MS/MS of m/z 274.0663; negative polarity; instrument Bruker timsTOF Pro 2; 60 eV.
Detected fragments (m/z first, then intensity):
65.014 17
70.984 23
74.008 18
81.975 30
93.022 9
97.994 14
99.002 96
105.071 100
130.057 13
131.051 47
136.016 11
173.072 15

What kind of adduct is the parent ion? [M-H]-
Formula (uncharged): C13H13N3O2S
Enter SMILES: Cc1ccccc1CC(=O)Nc1nc(C(N)=O)cs1
